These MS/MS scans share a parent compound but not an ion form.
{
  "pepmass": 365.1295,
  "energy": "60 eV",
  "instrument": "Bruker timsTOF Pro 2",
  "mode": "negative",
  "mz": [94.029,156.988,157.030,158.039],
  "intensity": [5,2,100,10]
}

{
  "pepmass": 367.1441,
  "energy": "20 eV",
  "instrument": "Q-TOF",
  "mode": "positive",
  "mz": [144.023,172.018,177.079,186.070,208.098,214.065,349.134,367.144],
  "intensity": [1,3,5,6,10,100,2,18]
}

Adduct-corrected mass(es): 366.1368 from 365.1295 as [M-H]-, 366.1368 from 367.1441 as [M+H]+.
Molecular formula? C16H22N4O4S
MS2 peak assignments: from the [M+H]+ precursor, 208.098 C11H14NO3+, 186.070 C7H12N3OS+
Can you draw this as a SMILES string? CCCn1c(O)nnc1SC(C)C(=O)Nc1ccc(OC)c(OC)c1
